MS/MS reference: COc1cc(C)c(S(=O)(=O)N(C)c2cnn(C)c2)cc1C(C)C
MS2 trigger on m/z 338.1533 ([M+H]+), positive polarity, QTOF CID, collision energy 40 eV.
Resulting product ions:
MAJOR (above 30% of base peak) | 110.071 [C5H8N3+]
MODERATE (5-30%) | 83.061 [C4H7N2+] 96.056 [C4H6N3+] 131.086 [C10H11+] 133.101 [C10H13+] 163.112 [C11H15O+]
MINOR (below 5%) | 69.045 [C3H5N2+] 84.068 91.055 [C7H7+] 105.070 [C8H9+] 148.089 179.107
